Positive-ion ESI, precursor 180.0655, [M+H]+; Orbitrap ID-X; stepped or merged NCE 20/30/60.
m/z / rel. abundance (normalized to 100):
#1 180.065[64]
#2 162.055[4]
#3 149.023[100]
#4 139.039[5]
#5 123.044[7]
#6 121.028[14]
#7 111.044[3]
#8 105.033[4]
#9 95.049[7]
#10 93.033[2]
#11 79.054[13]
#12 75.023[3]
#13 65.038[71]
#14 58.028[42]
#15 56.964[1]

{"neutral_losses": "H2O (water) to 162.055; CH5N (methylamine) to 149.023", "formula": "C9H9NO3", "name": "3-(methylcarbamoyl)benzoic Acid", "smiles": "c1(C(=O)O)cccc(C(=O)NC)c1"}
